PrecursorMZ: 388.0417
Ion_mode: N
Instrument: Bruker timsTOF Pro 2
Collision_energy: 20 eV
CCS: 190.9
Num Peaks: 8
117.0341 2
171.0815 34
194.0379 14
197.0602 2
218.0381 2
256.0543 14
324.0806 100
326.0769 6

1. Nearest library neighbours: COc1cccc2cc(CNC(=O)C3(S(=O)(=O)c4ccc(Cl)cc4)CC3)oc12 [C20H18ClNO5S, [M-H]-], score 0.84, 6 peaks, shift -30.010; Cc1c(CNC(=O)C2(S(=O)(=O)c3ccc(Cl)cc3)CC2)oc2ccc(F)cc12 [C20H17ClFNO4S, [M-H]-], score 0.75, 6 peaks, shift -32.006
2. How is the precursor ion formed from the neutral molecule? [M-H]-
3. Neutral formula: C19H16ClNO4S
4. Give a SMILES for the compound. O=C(NCc1cc2ccccc2o1)C1(S(=O)(=O)c2ccc(Cl)cc2)CC1
5. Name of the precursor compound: N-[(1-benzofuran-2-yl)methyl]-1-(4-chlorobenzenesulfonyl)cyclopropane-1-carboxamide
